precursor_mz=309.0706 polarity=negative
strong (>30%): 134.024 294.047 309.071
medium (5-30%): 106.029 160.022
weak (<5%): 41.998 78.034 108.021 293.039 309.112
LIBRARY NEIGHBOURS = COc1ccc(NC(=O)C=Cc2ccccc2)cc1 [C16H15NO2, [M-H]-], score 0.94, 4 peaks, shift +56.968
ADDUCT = [M-H]-
NEUTRAL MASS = 310.0776
FORMULA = C17H14N2O2S
FRAGMENTS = 294.047 C16H10N2O2S-; 160.022 C9H6NS-; 134.024 C7H4NO2-; 106.029 C6H4NO-
NAME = N-(4-METHOXYPHENYL)-6-(THIOPHEN-3-YL)PYRIDINE-3-CARBOXAMIDE
SMILES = COc1ccc(NC(=O)c2ccc(-c3ccsc3)nc2)cc1
INSTRUMENT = Orbitrap ID-X
COLLISION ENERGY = merged NCE 20/30/60
